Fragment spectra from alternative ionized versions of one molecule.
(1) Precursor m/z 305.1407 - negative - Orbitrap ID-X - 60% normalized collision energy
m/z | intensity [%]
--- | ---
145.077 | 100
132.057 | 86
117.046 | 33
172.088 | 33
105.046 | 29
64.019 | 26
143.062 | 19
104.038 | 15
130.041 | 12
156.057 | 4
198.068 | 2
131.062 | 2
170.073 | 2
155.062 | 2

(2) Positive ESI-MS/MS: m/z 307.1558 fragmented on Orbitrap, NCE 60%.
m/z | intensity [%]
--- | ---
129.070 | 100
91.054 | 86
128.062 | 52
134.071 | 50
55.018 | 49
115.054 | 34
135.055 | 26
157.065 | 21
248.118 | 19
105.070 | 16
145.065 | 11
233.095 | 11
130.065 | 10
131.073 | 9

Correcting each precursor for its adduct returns 306.1480 from 305.1407 as [M-H]-; 306.1485 from 307.1558 as [M+H]+.
Q: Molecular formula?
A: C18H18N4O
Q: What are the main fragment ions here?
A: from the [M+H]+ precursor, 134.071 C7H8N3+, 129.070 C10H9+, 128.062 C10H8+, 91.054 C7H7+, 55.018 C3H3O+
Q: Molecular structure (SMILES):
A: Cc1cc(NC2CCC(=O)NC2c2ccccc2)ncc1C#N
Q: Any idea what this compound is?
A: rac-4-methyl-6-{[(2R,3S)-6-oxo-2-phenylpiperidin-3-yl]amino}pyridine-3-carbonitrile
